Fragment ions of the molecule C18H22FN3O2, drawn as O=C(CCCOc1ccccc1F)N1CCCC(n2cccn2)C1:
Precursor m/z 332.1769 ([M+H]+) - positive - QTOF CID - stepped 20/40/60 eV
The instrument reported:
m/z:
332.178 264.140 220.145 152.119 152.107 84.081
Abund:
63 10 15 23 13 100
ann:
[C18H23FN3O2+] [C15H19FNO2+] [C12H18N3O+] - [C9H14NO+] [C5H10N+]
CCS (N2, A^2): 168.4
